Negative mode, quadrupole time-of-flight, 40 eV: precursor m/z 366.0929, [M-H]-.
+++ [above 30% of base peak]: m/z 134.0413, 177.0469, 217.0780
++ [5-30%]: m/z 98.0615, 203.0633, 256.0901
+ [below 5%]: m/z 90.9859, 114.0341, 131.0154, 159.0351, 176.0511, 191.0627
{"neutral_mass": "367.1002", "candidate_formulas": "C16H18FN3O4S (-0.1 ppm), C16H24ClF2NS2 (-1.4 ppm), C19H14F5NO (+1.7 ppm), C20H18NO4P (+7.7 ppm), C11H16ClF2N7O3 (+8.3 ppm); 113 CHNOPSFCl formulas within 10 ppm", "formula": "C16H18FN3O4S", "groups": "amide; sulfone; benzene ring; indole; aryl fluoride", "smiles": "CNC(=O)CC1CS(=O)(=O)CCN1C(=O)c1cc2c(F)cccc2[nH]1"}
